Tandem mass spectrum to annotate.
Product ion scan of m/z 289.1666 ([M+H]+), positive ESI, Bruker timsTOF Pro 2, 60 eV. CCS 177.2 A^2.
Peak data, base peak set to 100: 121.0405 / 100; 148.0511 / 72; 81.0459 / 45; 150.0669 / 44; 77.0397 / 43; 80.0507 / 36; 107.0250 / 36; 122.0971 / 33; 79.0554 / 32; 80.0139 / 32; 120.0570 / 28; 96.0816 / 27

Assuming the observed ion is [M+H]+, M is 289.1666 - 1.0073 = 288.1593 Da.
Note: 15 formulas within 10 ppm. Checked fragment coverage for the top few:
C8H20N10S 0.0 ppm, 55%
C12H21FN4O3 -1.5 ppm, 52%
C15H20N4O2 +2.4 ppm, 100%
C10H21ClN8 +5.4 ppm, 81%
C8H17FN10O +7.8 ppm, 86%
Top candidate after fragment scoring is C15H20N4O2 at +2.4 ppm with RDBE 8.
The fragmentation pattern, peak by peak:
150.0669 C7H8N3O+, loss of C8H13NO
148.0511 C7H6N3O+, loss of C8H15NO
121.0405 C6H5N2O+, loss of C9H16N2O
80.0507 C5H6N+, loss of C10H15N3O2
77.0397 C6H5+, loss of C9H16N4O2
The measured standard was N-{3-methyl-[1,2]oxazolo[5,4-b]pyridin-5-yl}-3-(piperidin-4-yl)propanamide (C15H20N4O2), SMILES Cc1noc2ncc(NC(=O)CCC3CCNCC3)cc12.
